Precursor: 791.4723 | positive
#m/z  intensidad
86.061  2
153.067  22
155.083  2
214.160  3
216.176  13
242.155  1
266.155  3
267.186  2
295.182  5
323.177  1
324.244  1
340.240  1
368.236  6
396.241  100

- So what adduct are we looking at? [2M+H]+
- What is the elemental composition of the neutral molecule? C22H29N5O2
- Compound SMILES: CN(C)C(=O)Cn1cc(C(=O)N2CCCC3(CCCCc4ccccc43)C2)nn1
- Which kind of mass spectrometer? Bruker timsTOF Pro 2
- Collision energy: 20/40/60 eV combined
- CCS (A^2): 278.8
